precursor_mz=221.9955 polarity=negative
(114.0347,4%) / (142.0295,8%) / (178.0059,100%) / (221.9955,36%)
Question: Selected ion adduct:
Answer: [M-H]-
Question: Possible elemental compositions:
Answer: C8H2FN3O4 (-0.7 ppm), C8H8ClF2NS (-2.8 ppm), C10H6ClNO3 (-3.8 ppm); 6 CHNOPSFCl formulas within 5 ppm
Question: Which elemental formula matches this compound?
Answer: C10H6ClNO3
Question: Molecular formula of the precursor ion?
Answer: C10H5ClNO3-
Question: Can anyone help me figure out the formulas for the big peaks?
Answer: 178.0059 C9H5ClNO-, 142.0295 C9H4NO-, 114.0347 C8H4N-
Question: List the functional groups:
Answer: carboxylic acid; benzene ring; pyridine; aryl chloride
Question: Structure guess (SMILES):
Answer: c1[nH]c2ccc(Cl)cc2c(=O)c1C(=O)O
Question: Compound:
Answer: 6-Chloro-4-hydroxyquinoline-3-carboxylic acid
Question: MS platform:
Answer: Orbitrap ID-X, MSn scans merged into one pseudo-MS2
Question: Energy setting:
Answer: NCE 20/30/40/60 merged
